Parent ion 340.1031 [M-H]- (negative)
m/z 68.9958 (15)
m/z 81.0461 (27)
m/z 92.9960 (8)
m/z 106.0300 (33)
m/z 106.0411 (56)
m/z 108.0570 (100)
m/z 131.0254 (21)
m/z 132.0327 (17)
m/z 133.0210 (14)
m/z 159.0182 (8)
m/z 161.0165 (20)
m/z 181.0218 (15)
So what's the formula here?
C14H14F3N5O2
Output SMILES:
O=C(Cn1nc(C(F)(F)F)c2c1CCOC2)N1CCn2nccc21
Instrument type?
Bruker timsTOF Pro 2
Which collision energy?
60 eV
Collision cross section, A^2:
176.2
